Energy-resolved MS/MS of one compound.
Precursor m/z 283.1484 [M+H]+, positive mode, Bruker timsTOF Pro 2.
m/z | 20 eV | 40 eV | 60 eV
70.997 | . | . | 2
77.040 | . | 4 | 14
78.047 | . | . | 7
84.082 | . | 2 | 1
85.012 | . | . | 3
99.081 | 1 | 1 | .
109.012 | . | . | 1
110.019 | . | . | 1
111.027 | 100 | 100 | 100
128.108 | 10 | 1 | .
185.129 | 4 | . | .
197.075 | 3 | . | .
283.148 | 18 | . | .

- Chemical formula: C14H22N2O2S
- Deduced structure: Cc1ccsc1CNC(=O)CNC1CCOCC1C
- Compound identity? 2-[(3-methyloxan-4-yl)amino]-N-[(3-methylthiophen-2-yl)methyl]acetamide
